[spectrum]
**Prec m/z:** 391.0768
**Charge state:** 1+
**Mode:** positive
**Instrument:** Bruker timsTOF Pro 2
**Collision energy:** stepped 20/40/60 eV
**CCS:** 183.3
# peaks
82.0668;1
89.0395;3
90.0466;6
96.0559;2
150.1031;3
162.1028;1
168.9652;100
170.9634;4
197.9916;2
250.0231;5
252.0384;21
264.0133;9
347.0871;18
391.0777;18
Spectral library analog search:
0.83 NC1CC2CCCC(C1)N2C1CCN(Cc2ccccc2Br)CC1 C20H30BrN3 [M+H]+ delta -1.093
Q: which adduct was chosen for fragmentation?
[M+H]+
Q: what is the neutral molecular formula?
C17H19BrN4O2
What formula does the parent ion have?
C17H20BrN4O2+
What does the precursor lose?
CO2 (carbon dioxide) to 347.0871
Substructure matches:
carboxylic acid, tertiary amine, benzene ring, piperidine, aryl bromide
Predicted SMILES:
O=C(O)c1ccc(NC2CCN(Cc3ccc(Br)cc3)CC2)nn1
